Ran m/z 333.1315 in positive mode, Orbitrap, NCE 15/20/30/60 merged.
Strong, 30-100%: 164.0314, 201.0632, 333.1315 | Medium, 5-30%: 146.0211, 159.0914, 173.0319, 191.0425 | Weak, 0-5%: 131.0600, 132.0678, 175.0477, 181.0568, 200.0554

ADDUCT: [M+H]+
FORMULA: C17H15F3N4
SMILES: N1(c2cc(C(F)(F)F)ccn2)CC(n2c(C)nc3ccccc32)C1
